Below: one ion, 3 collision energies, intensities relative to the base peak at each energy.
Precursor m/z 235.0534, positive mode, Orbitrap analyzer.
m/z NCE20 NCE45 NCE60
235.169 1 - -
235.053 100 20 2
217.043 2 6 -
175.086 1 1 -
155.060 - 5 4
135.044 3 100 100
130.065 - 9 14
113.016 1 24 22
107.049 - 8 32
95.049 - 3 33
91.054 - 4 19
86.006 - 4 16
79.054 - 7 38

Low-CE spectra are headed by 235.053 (C11H11N2O2S+); high-CE spectra are headed by 135.044 (C8H7O2+).
- The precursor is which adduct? [M+H]+
- What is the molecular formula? C11H10N2O2S
- Please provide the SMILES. Nc1ncc(Cc2cccc(C(=O)O)c2)s1
- Putative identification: 3-[(2-amino-1,3-thiazol-5-yl)methyl]benzoic acid
